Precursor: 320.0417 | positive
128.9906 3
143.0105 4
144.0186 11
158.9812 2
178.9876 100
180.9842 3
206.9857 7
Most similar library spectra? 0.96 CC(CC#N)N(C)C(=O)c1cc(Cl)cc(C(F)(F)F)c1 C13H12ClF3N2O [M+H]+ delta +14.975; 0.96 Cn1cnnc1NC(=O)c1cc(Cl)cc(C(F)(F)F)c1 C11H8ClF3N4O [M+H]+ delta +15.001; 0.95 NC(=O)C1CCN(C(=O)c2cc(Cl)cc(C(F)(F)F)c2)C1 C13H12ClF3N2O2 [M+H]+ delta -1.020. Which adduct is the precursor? [M+H]+. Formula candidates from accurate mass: C12H9ClF3N3O2 (+2.8 ppm), C8H2F5N9 (-2.8 ppm), C14H16Cl2FNS (-6.4 ppm); 76 CHNOPSFCl formulas within 10 ppm. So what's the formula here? C12H9ClF3N3O2. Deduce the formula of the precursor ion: C12H10ClF3N3O2+. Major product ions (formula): 178.9876 C7H3ClF3+; 143.0105 C7H2F3+. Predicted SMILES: CC(NC(=O)c1cc(Cl)cc(C(F)(F)F)c1)c1ncon1. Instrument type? Bruker timsTOF Pro 2. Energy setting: 60 eV. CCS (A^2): 168.3.
